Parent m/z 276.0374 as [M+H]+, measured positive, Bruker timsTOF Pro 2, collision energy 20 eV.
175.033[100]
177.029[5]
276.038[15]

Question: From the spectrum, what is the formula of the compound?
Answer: C11H9N5S2
Question: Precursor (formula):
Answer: C11H10N5S2+
Question: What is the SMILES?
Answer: c1ccc(-c2nc(CNc3nncs3)cs2)nc1
